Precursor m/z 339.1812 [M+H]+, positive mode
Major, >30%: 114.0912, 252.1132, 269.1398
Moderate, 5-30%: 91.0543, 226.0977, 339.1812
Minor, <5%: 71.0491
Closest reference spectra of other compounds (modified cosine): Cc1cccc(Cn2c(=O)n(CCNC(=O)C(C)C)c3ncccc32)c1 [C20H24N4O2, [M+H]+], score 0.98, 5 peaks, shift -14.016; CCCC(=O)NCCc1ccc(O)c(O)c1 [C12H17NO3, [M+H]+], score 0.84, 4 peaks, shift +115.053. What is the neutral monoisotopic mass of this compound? 338.1743. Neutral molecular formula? C19H22N4O2. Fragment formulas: 269.1398 C15H17N4O+, 252.1132 C15H14N3O+, 226.0977 C13H12N3O+, 114.0912 C6H12NO+, 91.0543 C7H7+. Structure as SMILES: n1(CCNC(=O)CCC)c(=O)n(Cc2ccccc2)c2cccnc21. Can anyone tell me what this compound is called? N-(2-{1-BENZYL-2-OXO-1H,2H,3H-IMIDAZO[4,5-B]PYRIDIN-3-YL}ETHYL)BUTANAMIDE. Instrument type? Orbitrap ID-X. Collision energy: NCE 30.
